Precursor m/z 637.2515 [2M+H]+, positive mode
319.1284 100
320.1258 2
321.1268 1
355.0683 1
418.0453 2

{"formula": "C16H18N2O5", "fragments": "319.1284 C16H19N2O5+", "instrument": "Bruker timsTOF Pro 2", "collision_energy": "20 eV", "ccs": "238.0"}
